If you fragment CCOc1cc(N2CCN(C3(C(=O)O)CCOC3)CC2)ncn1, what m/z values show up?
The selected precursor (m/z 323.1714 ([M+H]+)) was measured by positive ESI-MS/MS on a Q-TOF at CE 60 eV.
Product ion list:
109.077 9 C6H9N2+
111.056 18 C5H7N2O+
124.052 9 C5H6N3O+
136.088 10 C7H10N3+
137.072 17 C7H9N2O+
138.067 45 C6H8N3O+
164.083 16 C8H10N3O+
181.109 100 C8H13N4O+
